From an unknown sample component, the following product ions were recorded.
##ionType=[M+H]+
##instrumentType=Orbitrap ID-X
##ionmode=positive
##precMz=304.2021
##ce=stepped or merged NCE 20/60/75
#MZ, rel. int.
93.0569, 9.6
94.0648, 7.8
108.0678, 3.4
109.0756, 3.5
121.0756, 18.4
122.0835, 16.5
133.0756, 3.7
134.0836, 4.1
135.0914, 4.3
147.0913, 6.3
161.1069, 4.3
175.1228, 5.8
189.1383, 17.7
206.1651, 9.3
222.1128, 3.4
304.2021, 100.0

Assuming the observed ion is [M+H]+, M is 304.2021 - 1.0073 = 303.1948 Da.
Candidates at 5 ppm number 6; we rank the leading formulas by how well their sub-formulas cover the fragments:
C17H25N3O2 +0.5 ppm, 97%
C10H25N9S -1.8 ppm, 57%
C14H26FN3O3 -3.3 ppm, 35%
C12H26ClN7 +3.3 ppm, 35%
m/z 189.1383: C12H17N2+ (C17H25N3O2); unassigned (C10H25N9S).
Consensus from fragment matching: C17H25N3O2 (+0.5 ppm error, RDBE 7).
Interpreting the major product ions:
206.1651 C12H20N3+, loss of C5H6O2
189.1383 C12H17N2+, loss of C5H9NO2
122.0835 C7H10N2+, loss of C10H16NO2
121.0756 C7H9N2+, loss of C10H17NO2
93.0569 C6H7N+, loss of C11H19N2O2
Assign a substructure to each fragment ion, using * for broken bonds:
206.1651 *NCC1CCN(c2ccnc(C)c2)CC1
189.1383 *CC1CCN(c2ccnc(C)c2)CC1
93.0569 *c1ccnc(C)c1
The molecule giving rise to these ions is Cc1cc(N2CCC(CNC(=O)C3CCOC3)CC2)ccn1 (C17H25N3O2).
